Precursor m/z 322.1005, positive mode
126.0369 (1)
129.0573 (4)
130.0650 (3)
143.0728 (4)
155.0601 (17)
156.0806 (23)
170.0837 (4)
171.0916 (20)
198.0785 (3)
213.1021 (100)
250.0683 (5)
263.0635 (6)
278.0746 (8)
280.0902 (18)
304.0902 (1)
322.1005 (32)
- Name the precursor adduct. [M+H]+
- Chemical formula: C18H15N3OS
- Fragment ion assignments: 280.0902 C16H14N3S+; 278.0746 C16H12N3S+; 263.0635 C16H11N2S+; 250.0683 C16H12NS+; 213.1021 C13H13N2O+; 171.0916 C11H11N2+; 156.0806 C11H10N+; 155.0601 C10H7N2+
- Canonical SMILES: CC(=O)N1N=C(c2cccs2)CC1c1ccc2ncccc2c1
- Instrument: Orbitrap ID-X
- Energy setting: NCE 45%
